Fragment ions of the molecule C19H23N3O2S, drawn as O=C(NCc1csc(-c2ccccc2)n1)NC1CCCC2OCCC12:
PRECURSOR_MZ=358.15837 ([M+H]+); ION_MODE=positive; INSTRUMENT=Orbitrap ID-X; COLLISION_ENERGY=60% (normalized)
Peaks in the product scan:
174.03718 100
119.07253 2
104.04914 13
79.05393 4
70.99464 49
44.97916 6
